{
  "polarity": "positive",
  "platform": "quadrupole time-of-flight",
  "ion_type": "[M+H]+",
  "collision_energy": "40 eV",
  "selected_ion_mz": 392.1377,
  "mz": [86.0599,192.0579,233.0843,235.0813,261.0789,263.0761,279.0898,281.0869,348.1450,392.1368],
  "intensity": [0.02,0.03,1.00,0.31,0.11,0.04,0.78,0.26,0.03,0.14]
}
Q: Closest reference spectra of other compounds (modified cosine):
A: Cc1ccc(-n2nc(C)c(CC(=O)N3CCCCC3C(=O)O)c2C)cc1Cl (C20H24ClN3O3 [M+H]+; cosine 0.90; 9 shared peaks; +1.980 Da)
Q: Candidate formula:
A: C19H22ClN3O4
Q: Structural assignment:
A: Cc1ccc(-n2nc(C)c(CC(=O)N3CCOCC3C(=O)O)c2C)cc1Cl
